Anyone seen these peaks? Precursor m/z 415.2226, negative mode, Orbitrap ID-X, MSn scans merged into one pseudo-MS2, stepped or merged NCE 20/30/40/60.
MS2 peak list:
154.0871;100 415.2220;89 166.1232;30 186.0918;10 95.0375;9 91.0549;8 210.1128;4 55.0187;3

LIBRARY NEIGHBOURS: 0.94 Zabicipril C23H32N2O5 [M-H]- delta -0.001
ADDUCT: [M-H]-
NEUTRAL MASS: 416.2311
FORMULA: C23H32N2O5
PRECURSOR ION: C23H31N2O5-
FRAGMENTS: 210.1128 C11H16NO3-; 186.0918 C12H12NO-; 166.1232 C10H16NO-; 154.0871 C8H12NO2-; 95.0375 C5H5NO-; 91.0549 C7H7-; 55.0187 C3H3O-
GROUPS: carboxylic acid; ester; amide; secondary amine; benzene ring; pyrrolidine
NAME: Ramipril (Altace)
SMILES: CCOC(=O)C(CCc1ccccc1)NC(C)C(=O)N1C(C(=O)O)CC2CCCC21
